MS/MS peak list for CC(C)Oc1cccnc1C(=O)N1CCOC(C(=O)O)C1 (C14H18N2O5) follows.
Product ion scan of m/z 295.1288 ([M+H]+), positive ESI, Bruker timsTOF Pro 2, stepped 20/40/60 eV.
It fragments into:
big peaks [> 30 %]: 86.0600 [C4H8NO+]	94.0291 [C5H4NO+]	122.0242 [C6H4NO2+]	253.0821 [C11H13N2O5+] | mid-size peaks [5–30 %]: 132.0659 [C5H10NO3+]	164.0708 [C9H10NO2+]	207.0768 [C10H11N2O3+]	295.1283 [C14H19N2O5+]
Collision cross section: 162.8
